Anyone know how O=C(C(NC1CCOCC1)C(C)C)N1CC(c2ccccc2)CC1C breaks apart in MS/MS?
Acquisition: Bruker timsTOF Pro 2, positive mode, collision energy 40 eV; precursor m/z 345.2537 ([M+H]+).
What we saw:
mz 156.1388 abund 100 [C9H18NO+]
mz 112.1125 abund 81 [C7H14N+]
mz 162.1280 abund 13 [C11H16N+]
mz 86.0966 abund 5 [C5H12N+]
mz 72.0807 abund 5 [C4H10N+]
mz 84.0806 abund 4 [C5H10N+]
mz 126.1277 abund 4 [C8H16N+]
mz 85.0646 abund 3 [C5H9O+]
mz 145.1015 abund 3 [C11H13+]
mz 67.0541 abund 3 [C5H7+]
mz 190.1222 abund 2 [C12H16NO+]
mz 70.0652 abund 2 [C4H8N+]
mz 174.1286 abund 2 [C12H16N+]
Ion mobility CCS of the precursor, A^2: 192.2
